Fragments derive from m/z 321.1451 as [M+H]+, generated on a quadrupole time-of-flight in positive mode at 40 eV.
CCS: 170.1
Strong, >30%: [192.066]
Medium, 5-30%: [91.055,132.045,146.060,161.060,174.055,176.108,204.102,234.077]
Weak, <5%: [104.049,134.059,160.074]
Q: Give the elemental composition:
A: C16H20N2O5
Q: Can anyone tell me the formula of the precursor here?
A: C16H21N2O5+
Q: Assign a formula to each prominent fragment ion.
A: 234.077 C12H12NO4+; 204.102 C12H14NO2+; 192.066 C10H10NO3+; 176.108 C11H14NO+; 174.055 C10H8NO2+; 161.060 C10H9O2+; 132.045 C8H6NO+; 91.055 C7H7+
Q: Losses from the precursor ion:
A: C4H9NO (morpholine) to 234.077
Q: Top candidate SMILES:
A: CC(=O)OCC(=O)NCc1ccc(C(=O)N2CCOCC2)cc1
Q: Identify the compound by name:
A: ({[4-(morpholine-4-carbonyl)phenyl]methyl}carbamoyl)methyl acetate
